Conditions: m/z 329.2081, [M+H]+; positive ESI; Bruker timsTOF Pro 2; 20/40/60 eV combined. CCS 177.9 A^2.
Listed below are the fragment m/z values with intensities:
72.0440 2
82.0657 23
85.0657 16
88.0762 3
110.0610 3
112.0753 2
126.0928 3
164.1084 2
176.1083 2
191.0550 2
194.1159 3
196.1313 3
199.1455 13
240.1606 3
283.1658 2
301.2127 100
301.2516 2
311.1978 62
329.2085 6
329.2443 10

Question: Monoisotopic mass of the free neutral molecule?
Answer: 328.2012
Question: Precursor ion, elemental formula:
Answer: C17H25N6O+
Question: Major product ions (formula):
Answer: 311.1978 C17H23N6+; 301.2127 C16H25N6+; 196.1313 C9H16N4O+; 82.0657 C5H8N+
Question: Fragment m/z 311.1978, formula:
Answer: C17H23N6+
Question: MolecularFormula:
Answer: C17H24N6O
Question: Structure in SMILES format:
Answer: CN(C)C1CCN(C(=O)Nc2cnn(Cc3ccccn3)c2)CC1
